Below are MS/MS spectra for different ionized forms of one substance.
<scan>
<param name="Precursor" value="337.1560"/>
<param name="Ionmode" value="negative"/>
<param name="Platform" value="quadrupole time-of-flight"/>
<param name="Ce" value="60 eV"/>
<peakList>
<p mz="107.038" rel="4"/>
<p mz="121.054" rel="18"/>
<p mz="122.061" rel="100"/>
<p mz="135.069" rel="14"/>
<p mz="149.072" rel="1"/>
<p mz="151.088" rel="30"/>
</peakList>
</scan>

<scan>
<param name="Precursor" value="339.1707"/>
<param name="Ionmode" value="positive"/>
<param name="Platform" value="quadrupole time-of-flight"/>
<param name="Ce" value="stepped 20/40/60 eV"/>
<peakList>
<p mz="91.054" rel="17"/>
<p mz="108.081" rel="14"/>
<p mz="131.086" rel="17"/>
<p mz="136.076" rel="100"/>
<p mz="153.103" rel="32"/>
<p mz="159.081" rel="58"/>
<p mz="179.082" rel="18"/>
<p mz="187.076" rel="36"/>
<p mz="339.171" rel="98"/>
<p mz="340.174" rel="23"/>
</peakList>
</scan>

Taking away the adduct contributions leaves 338.1633 from 337.1560 as [M-H]-; 338.1634 from 339.1707 as [M+H]+.
What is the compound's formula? C20H22N2O3. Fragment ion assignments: from the [M-H]- precursor, 151.088 C8H11N2O-; 135.069 C8H9NO-; 122.061 C7H8NO-; 121.054 C7H7NO-; 107.038 C6H5NO-. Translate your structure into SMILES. Cc1cc2occ(CC(=O)NCc3[nH]cc(C)c(=O)c3C)c2cc1C. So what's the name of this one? 2-(5,6-dimethyl-1-benzofuran-3-yl)-N-[(3,5-dimethyl-4-oxo-1,4-dihydropyridin-2-yl)methyl]acetamide.
